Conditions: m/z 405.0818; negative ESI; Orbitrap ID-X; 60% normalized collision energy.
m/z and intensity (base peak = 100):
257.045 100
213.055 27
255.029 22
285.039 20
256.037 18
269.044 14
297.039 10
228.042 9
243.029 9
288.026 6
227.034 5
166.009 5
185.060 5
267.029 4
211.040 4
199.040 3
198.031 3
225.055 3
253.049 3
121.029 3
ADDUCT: [M-H]-
FORMULA: C19H18O10
GROUPS: phenol; alcohol; benzene ring
SMILES: OC1C(O)C(CO)OC(c2c(O)cc(O)c3c(=O)c4cc(O)ccc4oc23)C1O
NAME: Lancerin
